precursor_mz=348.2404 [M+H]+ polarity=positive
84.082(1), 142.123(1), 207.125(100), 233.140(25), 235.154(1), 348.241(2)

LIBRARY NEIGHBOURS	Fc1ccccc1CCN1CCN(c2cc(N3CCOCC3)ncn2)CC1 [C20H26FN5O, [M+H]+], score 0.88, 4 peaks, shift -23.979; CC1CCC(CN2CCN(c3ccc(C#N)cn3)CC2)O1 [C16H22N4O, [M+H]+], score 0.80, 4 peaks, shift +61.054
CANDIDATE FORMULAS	C18H29N5O2 (+2.9 ppm), C18H37NOS2 (+4.2 ppm), C15H33N5O2S (-6.8 ppm); 13 CHNOPSFCl formulas within 10 ppm
FORMULA	C18H29N5O2
FRAGMENTS	233.140 C12H17N4O+; 207.125 C10H15N4O+
SMILES	c1nc(N2CCOCC2)cc(N2CCN(CCC3CCCO3)CC2)n1
INSTRUMENT	Bruker timsTOF Pro 2
COLLISION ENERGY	40 eV
CCS	193.3
